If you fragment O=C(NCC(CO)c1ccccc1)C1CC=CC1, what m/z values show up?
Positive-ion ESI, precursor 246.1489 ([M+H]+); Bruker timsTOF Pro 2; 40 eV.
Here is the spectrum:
# +++, >30%
91.0544, 117.0703, 115.0547
# +, <5%
134.0960, 67.0548, 95.0495
CCS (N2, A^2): 156.9
